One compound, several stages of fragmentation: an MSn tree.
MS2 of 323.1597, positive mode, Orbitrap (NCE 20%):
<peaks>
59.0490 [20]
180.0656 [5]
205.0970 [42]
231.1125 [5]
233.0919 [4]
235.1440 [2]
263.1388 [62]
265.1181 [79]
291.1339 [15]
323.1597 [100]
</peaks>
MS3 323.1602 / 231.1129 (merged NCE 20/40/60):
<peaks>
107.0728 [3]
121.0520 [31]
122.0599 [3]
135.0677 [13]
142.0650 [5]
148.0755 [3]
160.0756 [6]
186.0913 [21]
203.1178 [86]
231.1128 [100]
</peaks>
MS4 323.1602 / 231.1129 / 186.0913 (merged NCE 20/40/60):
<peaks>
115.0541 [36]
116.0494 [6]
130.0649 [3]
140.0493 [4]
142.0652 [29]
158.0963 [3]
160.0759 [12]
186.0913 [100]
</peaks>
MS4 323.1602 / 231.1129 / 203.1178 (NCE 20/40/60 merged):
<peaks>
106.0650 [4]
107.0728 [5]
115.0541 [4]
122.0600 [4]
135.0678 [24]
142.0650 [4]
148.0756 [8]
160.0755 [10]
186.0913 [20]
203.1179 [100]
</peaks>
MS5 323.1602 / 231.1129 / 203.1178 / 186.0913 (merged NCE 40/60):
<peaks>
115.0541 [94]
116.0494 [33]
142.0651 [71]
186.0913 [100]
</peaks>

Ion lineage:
C16H23N2O5+, minus C3H8O3 gives C13H15N2O2+, minus CH3NO gives C12H12NO+
C16H23N2O5+, minus C3H8O3 gives C13H15N2O2+, minus CO gives C12H15N2O+, minus H3N gives C12H12NO+
adduct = [M+H]+
formula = C16H22N2O5
smiles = COCCOc1cc(C(=O)NC2(C(=O)OC)CCCC2)ccn1
